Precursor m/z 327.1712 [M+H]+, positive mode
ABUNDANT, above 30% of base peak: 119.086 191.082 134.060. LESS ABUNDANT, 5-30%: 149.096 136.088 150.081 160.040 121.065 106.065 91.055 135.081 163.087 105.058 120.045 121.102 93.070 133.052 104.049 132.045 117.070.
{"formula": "C19H22N2O3", "fragments": "191.082 C10H11N2O2+, 134.060 C8H8NO+, 119.086 C9H11+", "smiles": "CNC(=O)c1cccc(NC(=O)COc2c(C)ccc(C)c2C)c1", "instrument": "Bruker timsTOF Pro 2", "collision_energy": "40 eV", "ccs": "192.6"}
